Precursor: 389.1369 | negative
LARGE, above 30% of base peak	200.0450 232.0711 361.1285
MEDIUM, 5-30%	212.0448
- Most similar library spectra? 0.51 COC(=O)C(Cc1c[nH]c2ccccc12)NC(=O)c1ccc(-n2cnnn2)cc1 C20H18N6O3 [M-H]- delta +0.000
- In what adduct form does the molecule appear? [M-H]-
- Give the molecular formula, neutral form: C20H18N6O3
- What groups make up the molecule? ester; amide; methoxy; benzene ring; indole
- Predicted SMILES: COC(=O)C(Cc1c[nH]c2ccccc12)NC(=O)c1cccc(-n2cnnn2)c1
- Instrument: Orbitrap ID-X
- CE: NCE 20%
